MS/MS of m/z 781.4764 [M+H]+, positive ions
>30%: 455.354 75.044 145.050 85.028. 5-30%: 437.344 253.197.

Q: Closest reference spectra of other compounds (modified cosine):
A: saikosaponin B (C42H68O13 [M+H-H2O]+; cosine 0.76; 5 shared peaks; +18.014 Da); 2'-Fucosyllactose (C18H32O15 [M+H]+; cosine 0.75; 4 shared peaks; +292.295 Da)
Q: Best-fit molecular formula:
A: C42H68O13
Q: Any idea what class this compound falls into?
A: Terpene glycosides
Q: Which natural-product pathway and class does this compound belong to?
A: Terpenoids / Triterpenoids / Oleanane triterpenoids
Q: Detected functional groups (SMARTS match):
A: alcohol; glycoside
Q: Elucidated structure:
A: CC1OC(OC2CCC3(C)C(CCC4(C)C3C=CC35OCC6(CCC(C)(C)CC63)C(O)CC45C)C2(C)CO)C(O)C(OC2OC(CO)C(O)C(O)C2O)C1O
Q: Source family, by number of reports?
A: Apiaceae
Q: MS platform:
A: Orbitrap ID-X
Q: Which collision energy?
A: 20% (normalized)
